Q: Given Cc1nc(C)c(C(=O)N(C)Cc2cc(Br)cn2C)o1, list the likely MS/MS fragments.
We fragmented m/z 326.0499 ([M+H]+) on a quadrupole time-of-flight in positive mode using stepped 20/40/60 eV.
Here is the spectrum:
93.058 10
96.045 4
98.061 6
124.040 15
147.092 4
153.066 20
155.082 19
170.968 4
171.976 100
189.103 4
326.051 40
CCS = 159.5
